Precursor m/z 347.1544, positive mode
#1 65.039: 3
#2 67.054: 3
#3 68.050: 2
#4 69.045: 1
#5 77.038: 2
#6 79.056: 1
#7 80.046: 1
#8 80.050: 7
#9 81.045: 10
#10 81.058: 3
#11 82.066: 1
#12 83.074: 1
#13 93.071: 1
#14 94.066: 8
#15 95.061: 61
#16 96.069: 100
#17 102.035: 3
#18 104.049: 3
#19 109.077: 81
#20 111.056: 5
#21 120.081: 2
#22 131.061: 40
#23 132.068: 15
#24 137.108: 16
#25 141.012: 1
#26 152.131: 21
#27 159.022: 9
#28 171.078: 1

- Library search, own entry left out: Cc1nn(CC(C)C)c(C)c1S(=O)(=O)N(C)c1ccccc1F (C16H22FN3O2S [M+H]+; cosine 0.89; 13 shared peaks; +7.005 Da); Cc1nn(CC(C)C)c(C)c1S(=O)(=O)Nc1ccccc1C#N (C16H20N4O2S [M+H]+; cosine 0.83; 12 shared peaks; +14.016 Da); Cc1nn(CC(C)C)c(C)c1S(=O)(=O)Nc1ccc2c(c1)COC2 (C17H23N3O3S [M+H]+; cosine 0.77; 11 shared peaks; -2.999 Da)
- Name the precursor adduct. [M+H]+
- Calculate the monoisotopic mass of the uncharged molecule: 346.1463
- Proposed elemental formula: C17H22N4O2S
- Proposed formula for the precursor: C17H23N4O2S+
- Formula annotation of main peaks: 152.131 C9H16N2+, 131.061 C8H7N2+, 109.077 C6H9N2+, 96.069 C5H8N2+, 95.061 C5H7N2+
- Structure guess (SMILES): Cc1nn(CC(C)C)c(C)c1S(=O)(=O)N(C)c1cccc(C#N)c1
- Which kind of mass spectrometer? Bruker timsTOF Pro 2
- Which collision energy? 60 eV
- Collision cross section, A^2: 178.0
